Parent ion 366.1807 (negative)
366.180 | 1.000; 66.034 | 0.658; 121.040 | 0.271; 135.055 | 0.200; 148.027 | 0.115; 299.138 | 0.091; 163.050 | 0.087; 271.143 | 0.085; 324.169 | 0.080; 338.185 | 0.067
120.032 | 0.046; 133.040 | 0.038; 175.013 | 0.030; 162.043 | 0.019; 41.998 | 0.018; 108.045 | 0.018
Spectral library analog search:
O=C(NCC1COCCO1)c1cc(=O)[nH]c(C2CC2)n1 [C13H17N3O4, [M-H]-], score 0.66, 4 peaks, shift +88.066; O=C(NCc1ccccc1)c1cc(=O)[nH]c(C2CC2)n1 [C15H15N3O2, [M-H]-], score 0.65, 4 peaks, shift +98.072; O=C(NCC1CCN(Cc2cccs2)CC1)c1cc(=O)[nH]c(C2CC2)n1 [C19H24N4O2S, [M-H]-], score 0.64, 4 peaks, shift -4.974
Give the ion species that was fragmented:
[M-H]-
Exact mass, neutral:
367.1896
Formula:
C21H25N3O3
PRECURSOR_FORMULA:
C21H24N3O3-
Write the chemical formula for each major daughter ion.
135.055 C7H7N2O-; 121.040 C6H5N2O-; 66.034 C4H4N-
SMILES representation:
O=C(CC1(Cn2cccc2)CCCCC1)Nc1ccc2c(c1)OCC(=O)N2
MS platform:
Orbitrap ID-X
Collision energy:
NCE 20/45/60 merged
